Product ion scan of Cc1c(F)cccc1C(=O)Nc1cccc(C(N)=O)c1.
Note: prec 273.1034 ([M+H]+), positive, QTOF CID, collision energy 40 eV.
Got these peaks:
M/Z        RA         label
83.0289    50
109.0451   746        C7H6F+
137.0402   999        C8H6FO+
256.0767   21         C15H11FNO2+
